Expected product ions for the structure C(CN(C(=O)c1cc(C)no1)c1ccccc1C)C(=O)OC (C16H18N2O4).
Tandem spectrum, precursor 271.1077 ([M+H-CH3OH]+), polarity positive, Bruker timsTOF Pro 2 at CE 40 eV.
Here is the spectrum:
tall: [110.024 [C5H4NO2+] / 82.029 [C4H4NO+]]
medium: [217.098 [C12H13N2O2+] / 106.065 [C7H8N+] / 91.055 [C7H7+]]
short: [146.060 [C9H8NO+] / 134.060 [C8H8NO+] / 120.081 [C8H10N+] / 118.065 [C8H8N+]]
CCS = 157.2
